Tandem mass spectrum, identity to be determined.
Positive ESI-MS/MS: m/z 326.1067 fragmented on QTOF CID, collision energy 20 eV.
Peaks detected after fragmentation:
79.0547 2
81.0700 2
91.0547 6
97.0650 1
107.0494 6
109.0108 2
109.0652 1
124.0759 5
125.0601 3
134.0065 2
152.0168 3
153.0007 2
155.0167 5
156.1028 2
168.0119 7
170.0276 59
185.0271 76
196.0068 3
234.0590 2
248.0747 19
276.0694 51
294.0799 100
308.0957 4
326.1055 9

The [M+H]+ assignment implies a neutral mass of 326.1067 - 1.0073 = 325.0994 Da.
Entry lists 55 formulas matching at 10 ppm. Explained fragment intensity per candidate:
C14H17FN3O3P +0.8 ppm, 96%
C15H19NO5S +3.2 ppm, 99%
C10H20ClN5O3S +5.8 ppm, 95%
C9H20N5O4PS +6.3 ppm, 99%
Equal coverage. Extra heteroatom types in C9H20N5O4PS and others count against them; C15H19NO5S stands (+3.2 ppm, RDBE 7).
Observed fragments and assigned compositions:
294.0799 C14H16NO4S+, loss of methanol (CH4O)
276.0694 C14H14NO3S+, loss of CH6O2
248.0747 C13H14NO2S+, loss of C2H6O3
185.0271 C8H9O3S+, loss of C7H11NO2
170.0276 C7H8NO2S+, loss of C8H12O3
168.0119 C7H6NO2S+, loss of C8H14O3
107.0494 C7H7O+, loss of C8H13NO4S
Pieces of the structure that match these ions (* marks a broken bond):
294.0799 *Cc1ccccc1S(=O)(=O)N1C2CCC1C(C(=O)O)C2
276.0694 *Cc1ccccc1S(=O)(=O)N1C2CCC1C(C(*)=O)C2
248.0747 *Cc1ccccc1S(=O)(=O)N1C2CCC1C(*)C2
185.0271 *S(=O)(=O)c1ccccc1COC
Formula C15H19NO5S - structure COCc1ccccc1S(=O)(=O)N1C2CCC1C(C(=O)O)C2.
